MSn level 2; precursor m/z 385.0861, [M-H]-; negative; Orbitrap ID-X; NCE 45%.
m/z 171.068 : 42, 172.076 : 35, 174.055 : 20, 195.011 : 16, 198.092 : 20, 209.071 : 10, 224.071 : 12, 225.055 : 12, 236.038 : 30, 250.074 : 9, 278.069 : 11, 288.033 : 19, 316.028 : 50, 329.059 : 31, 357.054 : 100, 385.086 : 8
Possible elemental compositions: C19H18N2O5S (-0.7 ppm), C14H24ClF5S2 (+1.5 ppm), C19H21ClF2O2S (+3.9 ppm), C10H19ClN6O8 (-5.0 ppm); 96 CHNOPSFCl formulas within 5 ppm
MolecularFormula: C19H18N2O5S
Precursor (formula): C19H17N2O5S-
Formula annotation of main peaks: 357.054 C17H13N2O5S-; 329.059 C16H13N2O4S-; 288.033 C14H10NO4S-; 236.038 C11H10NO3S-; 172.076 C11H10NO-
SMILES: Cc1noc(C)c1-c1ccc(S(=O)(=O)Nc2ccc3c(c2)OCCO3)cc1
What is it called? N-(2,3-DIHYDRO-1,4-BENZODIOXIN-6-YL)-4-(3,5-DIMETHYL-1,2-OXAZOL-4-YL)BENZENE-1-SULFONAMIDE
